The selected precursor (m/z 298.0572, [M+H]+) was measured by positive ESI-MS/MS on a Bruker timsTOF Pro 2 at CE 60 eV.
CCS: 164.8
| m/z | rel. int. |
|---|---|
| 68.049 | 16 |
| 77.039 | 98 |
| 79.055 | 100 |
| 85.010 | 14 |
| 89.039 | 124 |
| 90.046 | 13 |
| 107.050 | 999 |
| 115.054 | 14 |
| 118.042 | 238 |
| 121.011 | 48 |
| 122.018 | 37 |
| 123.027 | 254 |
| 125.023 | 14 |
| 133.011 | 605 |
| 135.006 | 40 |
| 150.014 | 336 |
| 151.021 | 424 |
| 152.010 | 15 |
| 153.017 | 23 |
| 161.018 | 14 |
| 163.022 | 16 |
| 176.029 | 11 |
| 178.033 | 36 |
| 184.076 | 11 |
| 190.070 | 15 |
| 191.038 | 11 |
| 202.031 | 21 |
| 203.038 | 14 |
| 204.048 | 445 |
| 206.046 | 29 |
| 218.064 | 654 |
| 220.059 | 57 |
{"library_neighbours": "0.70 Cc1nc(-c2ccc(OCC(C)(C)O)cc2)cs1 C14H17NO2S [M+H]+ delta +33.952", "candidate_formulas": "C11H15ClF2NO2P (+0.8 ppm), C11H9F2N5OS (+1.1 ppm), C13H15NO3S2 (+2.0 ppm), C12H10F2N3O2P (+6.9 ppm); 46 CHNOPSFCl formulas within 10 ppm", "formula": "C13H15NO3S2", "fragments": "218.064 C12H12NOS+; 204.048 C11H10NOS+; 79.055 C6H7+", "groups": "sulfone, phenol, benzene ring, thiazole", "smiles": "C(C)(C)(c1nc(-c2ccc(O)cc2)cs1)S(C)(=O)=O", "name": "4-[2-(2-methanesulfonylpropan-2-yl)-1,3-thiazol-4-yl]phenol"}
